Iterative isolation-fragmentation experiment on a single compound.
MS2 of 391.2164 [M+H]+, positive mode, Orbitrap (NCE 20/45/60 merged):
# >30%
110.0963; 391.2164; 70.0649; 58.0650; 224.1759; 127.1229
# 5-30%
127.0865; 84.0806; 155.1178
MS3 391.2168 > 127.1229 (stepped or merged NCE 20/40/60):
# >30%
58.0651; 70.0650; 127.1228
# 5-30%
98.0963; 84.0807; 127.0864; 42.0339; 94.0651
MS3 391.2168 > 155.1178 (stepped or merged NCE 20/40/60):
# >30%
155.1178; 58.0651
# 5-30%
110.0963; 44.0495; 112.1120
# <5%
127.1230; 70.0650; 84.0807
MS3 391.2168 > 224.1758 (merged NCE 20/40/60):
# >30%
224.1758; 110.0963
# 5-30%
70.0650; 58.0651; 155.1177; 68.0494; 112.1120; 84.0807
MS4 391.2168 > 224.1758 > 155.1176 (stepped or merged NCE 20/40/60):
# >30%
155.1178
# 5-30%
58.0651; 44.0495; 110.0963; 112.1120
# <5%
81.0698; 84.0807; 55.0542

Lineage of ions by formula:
C20H31N4O2S+ -(C13H16N2O2S)-> C7H15N2+
C20H31N4O2S+ -(C12H16N2OS)-> C8H15N2O+
C20H31N4O2S+ -(C8H9NOS)-> C12H22N3O+ -(C4H7N)-> C8H15N2O+
What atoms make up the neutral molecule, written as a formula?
C20H30N4O2S
Proposed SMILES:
O=C(NCC1CCCN(CC(=O)N2CCc3sccc3C2)C1)C1CCCN1
